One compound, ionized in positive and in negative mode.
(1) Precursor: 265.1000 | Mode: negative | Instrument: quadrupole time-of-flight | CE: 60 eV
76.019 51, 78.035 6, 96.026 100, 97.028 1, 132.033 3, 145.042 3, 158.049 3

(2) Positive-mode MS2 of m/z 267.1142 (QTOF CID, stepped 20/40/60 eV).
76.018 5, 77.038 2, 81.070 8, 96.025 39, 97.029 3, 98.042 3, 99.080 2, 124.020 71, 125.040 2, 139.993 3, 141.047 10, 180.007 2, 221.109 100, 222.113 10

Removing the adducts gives 266.1073 from 265.1000 as [M-H]-, 266.1069 from 267.1142 as [M+H]+.
{"formula": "C13H15FN2O3", "fragments": "from the [M+H]+ precursor, 221.109 C12H14FN2O+; 141.047 C6H6FN2O+; 124.020 C6H3FNO+; 96.025 C5H3FN+; 81.070 C6H9+", "smiles": "O=C(NC1(C(=O)O)CCCCC1)c1ccncc1F"}
